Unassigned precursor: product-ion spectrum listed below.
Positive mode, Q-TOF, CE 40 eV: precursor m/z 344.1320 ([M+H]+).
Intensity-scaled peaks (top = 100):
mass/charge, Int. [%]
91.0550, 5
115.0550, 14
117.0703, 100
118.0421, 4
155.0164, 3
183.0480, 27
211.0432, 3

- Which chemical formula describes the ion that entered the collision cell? C19H22NO3S+
- Which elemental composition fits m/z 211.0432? C10H11O3S+
- What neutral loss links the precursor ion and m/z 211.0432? C9H11N
- State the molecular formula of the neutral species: C19H21NO3S
- Unsaturation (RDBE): 10
- List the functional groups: amide, benzene ring
- SMILES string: CCS(=O)(=O)c1cccc(CC(=O)NC2CCc3ccccc32)c1
